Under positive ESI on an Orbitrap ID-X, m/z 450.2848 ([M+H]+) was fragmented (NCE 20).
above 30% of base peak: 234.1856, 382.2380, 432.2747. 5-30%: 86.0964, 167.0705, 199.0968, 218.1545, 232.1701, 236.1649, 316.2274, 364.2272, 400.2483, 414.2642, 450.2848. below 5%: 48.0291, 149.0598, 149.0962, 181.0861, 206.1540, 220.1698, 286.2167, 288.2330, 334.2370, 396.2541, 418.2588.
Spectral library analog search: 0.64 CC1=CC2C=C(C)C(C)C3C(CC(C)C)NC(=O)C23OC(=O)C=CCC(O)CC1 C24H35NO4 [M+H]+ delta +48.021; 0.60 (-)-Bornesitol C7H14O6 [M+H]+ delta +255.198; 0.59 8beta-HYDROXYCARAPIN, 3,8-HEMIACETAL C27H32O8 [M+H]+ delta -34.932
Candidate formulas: C25H39NO6 (-0.5 ppm), C21H35F4N5O (-0.6 ppm), C20H39F4NO5 (+2.4 ppm); 26 CHNOPSFCl formulas within 5 ppm
What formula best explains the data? C25H39NO6
Can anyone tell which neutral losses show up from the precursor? H2O (water) to 432.2747; H4O2 (two waters) to 414.2642
From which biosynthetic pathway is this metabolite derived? Alkaloids > Pseudoalkaloids
Enter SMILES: COC(=O)C=CC(O)C(O)CCC(C)=CC1C=C(C)C(C)C2C(CC(C)C)NC(=O)C12O
Which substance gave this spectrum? Amiaspochalasin I
In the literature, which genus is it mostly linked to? Aspergillus
